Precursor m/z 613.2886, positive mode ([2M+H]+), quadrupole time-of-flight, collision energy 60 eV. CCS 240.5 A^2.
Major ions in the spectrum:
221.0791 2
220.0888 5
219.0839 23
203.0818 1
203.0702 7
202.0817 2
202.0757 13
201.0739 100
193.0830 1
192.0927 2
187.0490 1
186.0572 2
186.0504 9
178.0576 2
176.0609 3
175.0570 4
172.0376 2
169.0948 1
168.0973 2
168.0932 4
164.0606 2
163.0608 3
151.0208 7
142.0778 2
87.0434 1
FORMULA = C16H22N2O2S
PRECURSOR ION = C32H45N4O4S2+
SMILES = Cc1ccc(SC2CCCC2)c(C(=O)NC(C)C(N)=O)c1
